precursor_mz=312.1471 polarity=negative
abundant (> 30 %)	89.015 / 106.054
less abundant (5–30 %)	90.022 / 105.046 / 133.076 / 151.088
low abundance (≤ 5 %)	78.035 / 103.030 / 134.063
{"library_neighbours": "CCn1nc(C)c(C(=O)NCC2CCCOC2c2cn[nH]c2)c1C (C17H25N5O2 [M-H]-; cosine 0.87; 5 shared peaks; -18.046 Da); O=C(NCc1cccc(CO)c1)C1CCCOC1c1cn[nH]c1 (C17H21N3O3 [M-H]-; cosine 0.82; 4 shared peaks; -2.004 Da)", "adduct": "[M-H]-", "candidate_formulas": "C11H22F3N5S (-1.4 ppm), C16H19N5O2 (+1.6 ppm), C13H23N5O2S (-9.2 ppm); 27 CHNOPSFCl formulas within 10 ppm", "formula": "C16H19N5O2", "fragments": "151.088 C8H11N2O-; 106.054 C6H6N2-; 105.046 C6H5N2-; 90.022 C5H2N2-; 89.015 C5HN2-", "smiles": "Cn1c(C#N)ccc1C(=O)NCC1CCCOC1c1cn[nH]c1", "instrument": "Bruker timsTOF Pro 2", "collision_energy": "60 eV", "ccs": "177.7"}
